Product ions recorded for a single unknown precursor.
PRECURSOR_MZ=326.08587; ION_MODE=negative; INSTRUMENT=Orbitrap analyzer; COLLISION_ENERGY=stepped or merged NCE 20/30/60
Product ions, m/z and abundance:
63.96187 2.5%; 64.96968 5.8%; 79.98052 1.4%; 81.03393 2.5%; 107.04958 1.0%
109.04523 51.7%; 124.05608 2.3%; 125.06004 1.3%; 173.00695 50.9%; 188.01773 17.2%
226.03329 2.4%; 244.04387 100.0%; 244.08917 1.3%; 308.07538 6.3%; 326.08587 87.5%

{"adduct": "[M-H]-", "formula": "C15H18FNO4S", "smiles": "Cc1cc(F)ccc1S(=O)(=O)NCC(C)(O)Cc1ccco1"}
